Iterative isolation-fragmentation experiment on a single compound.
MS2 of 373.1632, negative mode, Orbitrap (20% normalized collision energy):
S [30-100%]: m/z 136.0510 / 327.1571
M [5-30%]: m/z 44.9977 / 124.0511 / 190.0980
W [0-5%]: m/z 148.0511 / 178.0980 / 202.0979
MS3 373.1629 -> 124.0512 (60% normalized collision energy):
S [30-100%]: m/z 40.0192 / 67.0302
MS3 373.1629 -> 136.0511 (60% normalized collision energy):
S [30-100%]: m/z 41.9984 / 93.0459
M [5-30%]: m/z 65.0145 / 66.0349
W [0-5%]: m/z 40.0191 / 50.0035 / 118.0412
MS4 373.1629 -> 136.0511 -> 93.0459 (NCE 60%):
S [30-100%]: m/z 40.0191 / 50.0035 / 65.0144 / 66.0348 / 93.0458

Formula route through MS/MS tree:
C17H21N6O4- -(C12H15N3O3)-> C5H6N3O-
C17H21N6O4- -(C11H15N3O3)-> C6H6N3O- -(CHNO)-> C5H5N2-
Q: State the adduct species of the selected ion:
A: [M+HCOO]-
Q: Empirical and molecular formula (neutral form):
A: C16H20N6O2
Q: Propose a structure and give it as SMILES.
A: CNC(=O)c1ccn(C2CCCN(c3ccncc3C(N)=O)C2)n1
